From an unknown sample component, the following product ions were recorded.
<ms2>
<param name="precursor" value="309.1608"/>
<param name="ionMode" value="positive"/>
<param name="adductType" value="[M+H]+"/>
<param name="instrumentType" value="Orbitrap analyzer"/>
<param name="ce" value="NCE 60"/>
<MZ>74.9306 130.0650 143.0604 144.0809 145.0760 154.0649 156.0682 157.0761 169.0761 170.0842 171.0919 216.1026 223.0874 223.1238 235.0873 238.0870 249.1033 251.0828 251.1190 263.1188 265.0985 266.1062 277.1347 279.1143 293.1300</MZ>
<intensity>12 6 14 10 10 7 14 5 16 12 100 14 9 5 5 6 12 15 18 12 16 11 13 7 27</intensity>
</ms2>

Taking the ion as [M+H]+, the neutral mass is 309.1608 - 1.0073 = 308.1535 Da.
14 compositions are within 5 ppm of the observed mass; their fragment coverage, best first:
C19H20N2O2 +3.4 ppm, 97%
C9H18F2N8O2 +4.7 ppm, 89%
C10H22FN6O2P +3.0 ppm, 85%
The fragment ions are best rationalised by C19H20N2O2 (delta +3.4 ppm, RDBE 11).
Main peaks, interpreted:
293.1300 C18H17N2O2+, loss of CH4
265.0985 C16H13N2O2+, loss of C3H8
251.1190 C16H15N2O+, loss of C3H6O
251.0828 C15H11N2O2+, loss of C4H10
216.1026 C13H14NO2+, loss of C6H7N
171.0919 C11H11N2+, loss of C8H10O2
169.0761 C11H9N2+, loss of C8H12O2
Compound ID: Gts-21; molecular formula C19H20N2O2; SMILES COc1ccc(C=C2CCCN=C2c2cccnc2)c(OC)c1
What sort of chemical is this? Methoxybenzenes
